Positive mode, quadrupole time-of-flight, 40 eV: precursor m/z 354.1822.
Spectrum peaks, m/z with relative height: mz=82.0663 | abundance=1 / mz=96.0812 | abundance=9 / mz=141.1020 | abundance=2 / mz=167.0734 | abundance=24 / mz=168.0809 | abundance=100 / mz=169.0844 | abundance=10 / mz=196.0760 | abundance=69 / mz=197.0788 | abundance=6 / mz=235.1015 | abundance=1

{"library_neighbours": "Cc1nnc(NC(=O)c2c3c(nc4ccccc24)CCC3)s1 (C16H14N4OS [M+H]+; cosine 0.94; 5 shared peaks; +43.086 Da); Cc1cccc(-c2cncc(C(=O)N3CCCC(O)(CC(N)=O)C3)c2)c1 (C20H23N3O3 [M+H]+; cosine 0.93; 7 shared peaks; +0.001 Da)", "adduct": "[M+H]+", "candidate_formulas": "C20H23N3O3 (+2.8 ppm), C8H23F4N9S (+4.5 ppm), C20H23F4N (-4.9 ppm), C17H25ClFN5 (-9.4 ppm); 45 CHNOPSFCl formulas within 10 ppm", "formula": "C20H23N3O3", "fragments": "196.0760 C13H10NO+, 168.0809 C12H10N+, 167.0734 C12H9N+, 96.0812 C6H10N+", "smiles": "NC(=O)CC1(O)CCCN(C(=O)c2cccc(Nc3ccccc3)c2)C1"}
